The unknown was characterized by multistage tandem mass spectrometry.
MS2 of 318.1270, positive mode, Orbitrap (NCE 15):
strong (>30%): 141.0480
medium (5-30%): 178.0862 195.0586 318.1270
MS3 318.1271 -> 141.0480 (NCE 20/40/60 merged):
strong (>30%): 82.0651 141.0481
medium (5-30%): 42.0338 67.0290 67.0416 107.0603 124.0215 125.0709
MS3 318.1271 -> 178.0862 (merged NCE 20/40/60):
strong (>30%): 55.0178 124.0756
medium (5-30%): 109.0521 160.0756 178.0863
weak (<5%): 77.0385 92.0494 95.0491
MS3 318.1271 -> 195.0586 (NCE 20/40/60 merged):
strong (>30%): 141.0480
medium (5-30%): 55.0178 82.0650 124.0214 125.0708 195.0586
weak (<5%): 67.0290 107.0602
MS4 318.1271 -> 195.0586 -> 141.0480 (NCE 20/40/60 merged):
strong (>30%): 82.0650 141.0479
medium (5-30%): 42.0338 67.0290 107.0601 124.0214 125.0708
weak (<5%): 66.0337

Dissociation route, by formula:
C16H20N3O2S+ -(C10H11NO2)-> C6H9N2S+
C16H20N3O2S+ -(C6H8N2S)-> C10H12NO2+
C16H20N3O2S+ -(C7H9NO)-> C9H11N2OS+ -(C3H2O)-> C6H9N2S+
{"adduct": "[M+H]+", "formula": "C16H19N3O2S", "name": "3-[(4,6-dimethyl-2-pyrimidinyl)sulfanyl]-N-(2-methoxyphenyl)propanamide", "smiles": "COc1ccccc1NC(=O)CCSc1nc(C)cc(C)n1"}
